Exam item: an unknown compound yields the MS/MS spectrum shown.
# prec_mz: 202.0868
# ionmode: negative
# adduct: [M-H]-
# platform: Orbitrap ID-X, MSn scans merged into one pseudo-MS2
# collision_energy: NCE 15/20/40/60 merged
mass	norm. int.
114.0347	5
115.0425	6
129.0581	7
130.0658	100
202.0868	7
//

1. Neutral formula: C12H13NO2
2. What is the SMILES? Cc1ccc2c(ccn2CCC(=O)O)c1
